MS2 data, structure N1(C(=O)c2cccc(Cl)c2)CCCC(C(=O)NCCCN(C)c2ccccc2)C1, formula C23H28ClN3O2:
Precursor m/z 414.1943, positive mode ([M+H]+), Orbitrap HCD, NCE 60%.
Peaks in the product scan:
strong (>30%): 138.995
medium (5-30%): 124.076 126.091 152.107
weak (<5%): 58.065 69.033 95.049 98.060 112.076 249.080 307.122
